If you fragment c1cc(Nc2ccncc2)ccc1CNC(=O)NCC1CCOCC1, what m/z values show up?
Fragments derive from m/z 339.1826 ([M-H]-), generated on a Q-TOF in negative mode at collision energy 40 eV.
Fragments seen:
[110.060] 9 <C6H8NO->
[112.079] 15 <C6H10NO->
[139.089] 23 <C7H11N2O->
[157.099] 100 <C7H13N2O2->
[296.178] 11 <C18H22N3O->
